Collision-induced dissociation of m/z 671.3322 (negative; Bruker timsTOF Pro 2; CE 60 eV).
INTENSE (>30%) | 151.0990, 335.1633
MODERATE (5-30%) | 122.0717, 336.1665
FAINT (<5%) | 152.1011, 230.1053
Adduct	[2M-H]-
Formula	C18H20N6O
Groups	amide; benzene ring; pyrrolidine; pyrazole
Smiles	Cc1nc(C2CCN(C(=O)c3cnn(Cc4ccccc4)c3)C2)n[nH]1
